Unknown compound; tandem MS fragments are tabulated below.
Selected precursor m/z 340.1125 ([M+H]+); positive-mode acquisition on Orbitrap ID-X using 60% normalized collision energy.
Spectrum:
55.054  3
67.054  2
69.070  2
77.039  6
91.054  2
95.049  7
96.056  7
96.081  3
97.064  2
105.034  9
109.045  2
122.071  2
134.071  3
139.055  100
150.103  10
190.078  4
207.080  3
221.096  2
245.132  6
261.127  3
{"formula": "C15H18FN3O3S", "smiles": "COc1ccc(CS(=O)(=O)c2nnc3n2CCCCC3)cc1F", "name": "3-[(3-fluoro-4-methoxyphenyl)methanesulfonyl]-5H,6H,7H,8H,9H-[1,2,4]triazolo[4,3-a]azepine"}
